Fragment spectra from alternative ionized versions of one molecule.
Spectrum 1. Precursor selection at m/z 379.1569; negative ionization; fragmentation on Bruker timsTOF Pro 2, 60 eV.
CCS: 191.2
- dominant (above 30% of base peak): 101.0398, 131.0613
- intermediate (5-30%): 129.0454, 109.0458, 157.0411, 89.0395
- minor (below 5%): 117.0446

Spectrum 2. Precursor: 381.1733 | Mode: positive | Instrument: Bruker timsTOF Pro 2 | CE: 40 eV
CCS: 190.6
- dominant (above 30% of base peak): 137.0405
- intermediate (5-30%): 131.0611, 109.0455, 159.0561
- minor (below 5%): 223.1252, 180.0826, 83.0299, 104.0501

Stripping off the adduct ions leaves 380.1642 from 379.1569 as [M-H]-; 380.1660 from 381.1733 as [M+H]+.
{"formula": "C21H21FN4O2", "fragments": "from the [M+H]+ precursor, 223.1252 C12H16FN2O+, 137.0405 C8H6FO+, 109.0455 C7H6F+", "smiles": "Cc1ccc(C(=O)N2CCN(C(=O)Cc3n[nH]c4ccccc34)CC2)cc1F"}
